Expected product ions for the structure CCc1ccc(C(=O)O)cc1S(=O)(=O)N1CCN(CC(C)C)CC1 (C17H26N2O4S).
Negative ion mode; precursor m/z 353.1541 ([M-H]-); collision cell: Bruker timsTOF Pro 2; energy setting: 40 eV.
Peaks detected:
mz,intensity
63.9628,8
64.9703,12
205.1021,100
CCS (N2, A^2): 190.3
